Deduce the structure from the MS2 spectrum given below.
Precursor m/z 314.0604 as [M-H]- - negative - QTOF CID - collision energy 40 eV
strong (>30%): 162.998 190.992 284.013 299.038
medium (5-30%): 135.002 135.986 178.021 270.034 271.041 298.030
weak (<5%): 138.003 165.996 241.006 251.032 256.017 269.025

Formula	C15H13N3O3S
Smiles	COc1ccc(C(=O)Nc2nc3c(OC)cccc3s2)cn1
